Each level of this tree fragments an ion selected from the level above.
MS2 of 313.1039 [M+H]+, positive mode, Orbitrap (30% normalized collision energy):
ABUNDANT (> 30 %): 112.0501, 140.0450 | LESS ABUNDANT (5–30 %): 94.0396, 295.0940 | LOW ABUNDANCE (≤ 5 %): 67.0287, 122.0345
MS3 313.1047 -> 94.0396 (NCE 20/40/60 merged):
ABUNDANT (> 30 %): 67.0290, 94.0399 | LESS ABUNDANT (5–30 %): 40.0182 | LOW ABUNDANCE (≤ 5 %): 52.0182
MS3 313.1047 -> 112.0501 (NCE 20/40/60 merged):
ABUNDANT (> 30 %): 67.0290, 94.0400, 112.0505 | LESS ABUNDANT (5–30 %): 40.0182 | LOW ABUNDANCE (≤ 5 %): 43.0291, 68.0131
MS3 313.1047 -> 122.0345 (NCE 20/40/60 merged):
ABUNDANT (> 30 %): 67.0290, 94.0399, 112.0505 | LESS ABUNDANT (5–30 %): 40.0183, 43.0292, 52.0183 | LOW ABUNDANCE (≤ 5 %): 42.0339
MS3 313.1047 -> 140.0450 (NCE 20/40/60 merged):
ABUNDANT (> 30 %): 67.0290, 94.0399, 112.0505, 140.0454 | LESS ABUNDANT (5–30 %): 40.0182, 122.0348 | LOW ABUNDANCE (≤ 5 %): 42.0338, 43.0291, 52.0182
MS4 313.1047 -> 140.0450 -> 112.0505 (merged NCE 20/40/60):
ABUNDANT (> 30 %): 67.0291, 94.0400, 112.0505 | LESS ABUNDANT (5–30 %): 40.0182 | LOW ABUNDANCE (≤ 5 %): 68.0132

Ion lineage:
C14H13N6O3+ -(C10H9N3O3)-> C4H4N3+
C14H13N6O3+ -(C9H9N3O2)-> C5H4N3O+
FORMULA: C14H12N6O3
SMILES: Nc1nccnc1C(=O)Nc1cccc(N2C(=O)CNC2=O)c1
